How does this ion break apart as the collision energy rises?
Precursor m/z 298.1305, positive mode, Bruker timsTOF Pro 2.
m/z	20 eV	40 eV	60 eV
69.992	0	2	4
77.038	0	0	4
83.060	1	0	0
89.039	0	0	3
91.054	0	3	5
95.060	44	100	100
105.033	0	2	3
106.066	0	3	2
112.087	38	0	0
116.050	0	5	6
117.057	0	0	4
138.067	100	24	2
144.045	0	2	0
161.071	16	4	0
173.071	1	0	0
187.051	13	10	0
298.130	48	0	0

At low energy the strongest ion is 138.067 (C6H8N3O+), but at high energy 95.060 (C5H7N2+) outgrows it.
{"adduct": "[M+H]+", "fragments": "187.051 C10H7N2O2+; 161.071 C9H9N2O+; 138.067 C6H8N3O+; 112.087 C5H10N3+; 95.060 C5H7N2+", "formula": "C15H15N5O2", "smiles": "Cn1ccnc1CNC(=O)Nc1cc(-c2ccccc2)on1"}
